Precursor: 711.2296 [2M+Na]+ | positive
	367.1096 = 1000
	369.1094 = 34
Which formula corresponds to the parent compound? C18H20N2O3S
Unsaturation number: 10
Instrument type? Bruker timsTOF Pro 2
CE: 20 eV
CCS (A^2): 260.7
